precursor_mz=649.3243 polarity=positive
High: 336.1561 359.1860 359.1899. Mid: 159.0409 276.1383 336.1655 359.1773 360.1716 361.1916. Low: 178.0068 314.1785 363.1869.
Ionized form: [2M+Na]+. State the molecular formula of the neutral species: C19H23NO3. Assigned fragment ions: 336.1561 C19H23NNaO3+; 159.0409 C8H8NaO2+. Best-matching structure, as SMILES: CCOC1CC2(CCN(C(=O)c3c(C)oc4ccccc34)C2)C1. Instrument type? Bruker timsTOF Pro 2. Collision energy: 60 eV. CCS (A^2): 268.3.
